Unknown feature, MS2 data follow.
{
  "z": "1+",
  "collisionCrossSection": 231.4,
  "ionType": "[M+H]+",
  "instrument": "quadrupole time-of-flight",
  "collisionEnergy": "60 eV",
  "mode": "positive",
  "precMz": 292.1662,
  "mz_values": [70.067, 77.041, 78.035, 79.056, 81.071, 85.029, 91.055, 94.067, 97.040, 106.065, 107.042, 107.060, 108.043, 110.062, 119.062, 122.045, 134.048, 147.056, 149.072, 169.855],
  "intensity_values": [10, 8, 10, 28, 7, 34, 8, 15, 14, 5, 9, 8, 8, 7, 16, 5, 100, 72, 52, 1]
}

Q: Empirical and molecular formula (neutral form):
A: C15H21N3O3
Q: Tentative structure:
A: O=C(CCC1CCCO1)N1CCCC1c1ccc(O)nn1
Q: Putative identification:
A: 1-[2-(6-hydroxypyridazin-3-yl)pyrrolidin-1-yl]-3-(oxolan-2-yl)propan-1-one
